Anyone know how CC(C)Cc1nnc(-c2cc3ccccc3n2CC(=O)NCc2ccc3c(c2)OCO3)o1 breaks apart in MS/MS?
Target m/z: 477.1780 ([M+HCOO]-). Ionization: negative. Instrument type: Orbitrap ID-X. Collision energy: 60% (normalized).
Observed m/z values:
- tall (>30%): 44.9976
- medium (5-30%): 141.0450 142.0654 116.0498 240.1133
- short (<5%): 184.0631 155.0735 155.0605 100.0761
